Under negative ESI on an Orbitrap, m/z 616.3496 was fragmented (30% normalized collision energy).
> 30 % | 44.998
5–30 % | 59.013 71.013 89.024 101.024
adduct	[M+HCOO]-
formula	C33H49NO7
smiles	Cc1c(C(C)C2NCC(C)CC2O)ccc2c1CC1C2CC=C2CC(OC3OC(CO)C(O)C(O)C3O)CCC21C
name	Veratrosine
